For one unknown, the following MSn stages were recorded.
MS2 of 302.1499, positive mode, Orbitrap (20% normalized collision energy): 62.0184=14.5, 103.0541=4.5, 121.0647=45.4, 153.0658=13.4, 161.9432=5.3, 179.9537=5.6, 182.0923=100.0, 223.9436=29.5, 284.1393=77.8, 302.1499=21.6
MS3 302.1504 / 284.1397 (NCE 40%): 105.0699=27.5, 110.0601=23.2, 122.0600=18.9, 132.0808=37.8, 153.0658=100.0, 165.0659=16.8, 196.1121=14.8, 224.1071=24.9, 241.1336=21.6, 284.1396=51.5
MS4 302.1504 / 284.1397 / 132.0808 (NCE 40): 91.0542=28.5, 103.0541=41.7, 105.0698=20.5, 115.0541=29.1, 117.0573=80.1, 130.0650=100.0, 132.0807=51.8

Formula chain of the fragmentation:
C16H20N3O3+, minus H2O gives C16H18N3O2+, minus C7H8N2O2 gives C9H10N+
adduct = [M+H]+
formula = C16H19N3O3
smiles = O=c1cc(C2CCN(CC(O)c3ccccc3)C2)[nH]c(=O)[nH]1
